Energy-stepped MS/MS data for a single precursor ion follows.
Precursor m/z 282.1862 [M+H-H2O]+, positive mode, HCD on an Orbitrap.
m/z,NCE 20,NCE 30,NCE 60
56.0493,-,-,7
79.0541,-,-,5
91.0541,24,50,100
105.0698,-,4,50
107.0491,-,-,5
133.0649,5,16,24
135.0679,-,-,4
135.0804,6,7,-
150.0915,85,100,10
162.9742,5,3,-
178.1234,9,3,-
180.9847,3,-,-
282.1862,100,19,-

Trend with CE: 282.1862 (C19H24NO+) dominant early, 91.0541 (C7H7+) dominant late.
{"fragments": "150.0915 C9H12NO+; 133.0649 C9H9O+; 105.0698 C8H9+; 91.0541 C7H7+", "formula": "C19H25NO2", "class": "Benzene and substituted derivatives / Phenylpropanes", "smiles": "CC(CCc1ccccc1)NC(C)C(O)c1ccc(O)cc1", "name": "Lopac-N-153"}
